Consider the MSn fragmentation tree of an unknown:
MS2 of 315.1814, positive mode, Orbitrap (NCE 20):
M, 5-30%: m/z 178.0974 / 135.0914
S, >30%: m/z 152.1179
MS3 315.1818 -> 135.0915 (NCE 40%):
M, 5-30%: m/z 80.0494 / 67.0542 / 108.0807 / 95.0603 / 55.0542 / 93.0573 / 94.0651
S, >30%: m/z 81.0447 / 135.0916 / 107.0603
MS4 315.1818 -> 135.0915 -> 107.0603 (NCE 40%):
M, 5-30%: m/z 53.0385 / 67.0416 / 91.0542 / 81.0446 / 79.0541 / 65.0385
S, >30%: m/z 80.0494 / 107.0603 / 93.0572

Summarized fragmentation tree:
C17H23N4O2+ -(C9H12N2O2)-> C8H11N2+ -(C2H4)-> C6H7N2+
Adduct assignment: [M+H]+
What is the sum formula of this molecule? C17H22N4O2
What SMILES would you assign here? COCc1cccc(NC(=O)N2CCCCC2c2ccn[nH]2)c1
Chemical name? N-[3-(methoxymethyl)phenyl]-2-(1H-pyrazol-3-yl)piperidine-1-carboxamide
